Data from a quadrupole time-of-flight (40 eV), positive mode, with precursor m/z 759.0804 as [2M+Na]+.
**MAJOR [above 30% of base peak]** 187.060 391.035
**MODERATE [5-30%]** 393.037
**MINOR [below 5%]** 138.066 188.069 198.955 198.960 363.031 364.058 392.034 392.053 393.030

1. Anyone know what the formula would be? C13H13ClN6O3S
2. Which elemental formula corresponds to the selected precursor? C26H26Cl2N12NaO6S2+
3. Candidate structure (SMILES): Cc1nc(Cn2nnc(NS(=O)(=O)c3ccc(Cl)cc3)c2C)no1
4. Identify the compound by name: 4-chloro-N-{5-methyl-1-[(5-methyl-1,2,4-oxadiazol-3-yl)methyl]-1H-1,2,3-triazol-4-yl}benzene-1-sulfonamide
